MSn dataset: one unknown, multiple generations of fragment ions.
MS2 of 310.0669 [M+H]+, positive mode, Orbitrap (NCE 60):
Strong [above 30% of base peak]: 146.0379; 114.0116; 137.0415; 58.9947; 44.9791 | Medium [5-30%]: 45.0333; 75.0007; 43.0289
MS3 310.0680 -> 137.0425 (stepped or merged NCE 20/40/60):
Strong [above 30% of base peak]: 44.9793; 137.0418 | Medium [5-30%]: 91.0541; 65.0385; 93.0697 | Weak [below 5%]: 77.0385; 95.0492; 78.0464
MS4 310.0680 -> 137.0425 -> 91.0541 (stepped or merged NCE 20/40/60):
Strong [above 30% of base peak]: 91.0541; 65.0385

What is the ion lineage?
C13H16N3O2S2+ -(C5H7N3O2S)-> C8H9S+ -(CH2S)-> C7H7+
1. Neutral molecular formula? C13H15N3O2S2
2. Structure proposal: COCc1nnc(NC(=O)CSc2ccc(C)cc2)s1
3. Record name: N-(5-Methoxymethyl-[1,3,4]thiadiazol-2-yl)-2-p-tolylsulfanyl-acetamide
